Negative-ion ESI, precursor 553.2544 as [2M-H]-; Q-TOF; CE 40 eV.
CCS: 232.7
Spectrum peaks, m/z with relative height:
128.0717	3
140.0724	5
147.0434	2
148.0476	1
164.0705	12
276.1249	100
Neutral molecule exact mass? 277.1314. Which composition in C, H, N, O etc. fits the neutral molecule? C15H19NO4. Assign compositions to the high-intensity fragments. 276.1249 C15H18NO4-; 164.0705 C9H10NO2-; 140.0724 C7H10NO2-. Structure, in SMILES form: O=C(NC(Cc1ccccc1)C(=O)O)C1CCOCC1.
